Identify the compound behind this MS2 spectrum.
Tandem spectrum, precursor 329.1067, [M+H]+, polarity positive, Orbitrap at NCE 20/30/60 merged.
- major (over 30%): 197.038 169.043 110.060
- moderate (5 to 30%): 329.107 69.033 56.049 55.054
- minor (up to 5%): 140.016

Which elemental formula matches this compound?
C16H16N4O2S
Structure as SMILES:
Cc1ccc(-c2noc(CSc3nc(=O)c(C)c(C)[nH]3)n2)cc1
